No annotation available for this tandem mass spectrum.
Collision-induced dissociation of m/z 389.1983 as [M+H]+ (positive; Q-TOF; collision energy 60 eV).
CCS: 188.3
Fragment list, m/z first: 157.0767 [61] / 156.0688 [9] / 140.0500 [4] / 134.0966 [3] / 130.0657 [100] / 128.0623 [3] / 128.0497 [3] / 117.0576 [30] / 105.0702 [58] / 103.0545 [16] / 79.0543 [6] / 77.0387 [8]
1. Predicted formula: C23H24N4O2
2. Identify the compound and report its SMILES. O=C(NCc1ccccc1-n1cccn1)C1CC(=O)N(CCc2ccccc2)C1
